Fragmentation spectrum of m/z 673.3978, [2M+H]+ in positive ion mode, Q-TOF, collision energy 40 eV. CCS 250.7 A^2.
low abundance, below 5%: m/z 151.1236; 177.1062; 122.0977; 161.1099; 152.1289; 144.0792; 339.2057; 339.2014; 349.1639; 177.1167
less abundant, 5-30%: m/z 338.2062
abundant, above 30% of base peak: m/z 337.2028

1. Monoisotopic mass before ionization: 336.1950
2. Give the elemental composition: C20H24N4O
3. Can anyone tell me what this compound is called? 3-[2-(1H-indol-4-yl)ethyl]-1-[2-methyl-2-(pyridin-4-yl)propyl]urea
4. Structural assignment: CC(C)(CNC(=O)NCCc1cccc2[nH]ccc12)c1ccncc1
